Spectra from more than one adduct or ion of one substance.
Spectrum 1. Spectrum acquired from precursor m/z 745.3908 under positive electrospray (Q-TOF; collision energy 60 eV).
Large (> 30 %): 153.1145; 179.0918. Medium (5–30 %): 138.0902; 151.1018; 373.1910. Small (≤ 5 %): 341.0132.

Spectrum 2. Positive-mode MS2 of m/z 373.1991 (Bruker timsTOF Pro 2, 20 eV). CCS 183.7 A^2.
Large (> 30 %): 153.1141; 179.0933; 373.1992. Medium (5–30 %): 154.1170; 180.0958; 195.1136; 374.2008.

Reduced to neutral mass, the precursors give 372.1918 from 745.3908 as [2M+H]+; 372.1918 from 373.1991 as [M+H]+.
Which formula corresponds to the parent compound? C18H24N6O3. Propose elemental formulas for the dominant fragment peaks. from the [M+H]+ precursor, 195.1136 C10H15N2O2+, 179.0933 C8H11N4O+, 153.1141 C7H13N4+. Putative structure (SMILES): c1(N(C)C)nnc(C)cc1NC(=O)NC1CCOC1c1ccc(OC)nc1. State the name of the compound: rac-1-[3-(dimethylamino)-6-methylpyridazin-4-yl]-3-[(2R,3S)-2-(6-methoxypyridin-3-yl)oxolan-3-yl]urea.
